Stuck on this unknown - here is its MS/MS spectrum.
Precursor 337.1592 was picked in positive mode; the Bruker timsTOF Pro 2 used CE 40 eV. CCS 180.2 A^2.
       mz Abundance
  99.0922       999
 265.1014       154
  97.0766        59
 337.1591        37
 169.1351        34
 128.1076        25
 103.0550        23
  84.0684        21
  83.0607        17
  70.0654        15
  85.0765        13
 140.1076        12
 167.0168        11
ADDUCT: [M+H]+
PRECURSOR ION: C17H25N2O3S+
FORMULA: C17H24N2O3S
RDBE: 7
SMILES: C=Cc1ccc(S(=O)(=O)N2CCN(CC3CCOC3)CC2)cc1
NAME: 1-(4-ethenylbenzenesulfonyl)-4-[(oxolan-3-yl)methyl]piperazine
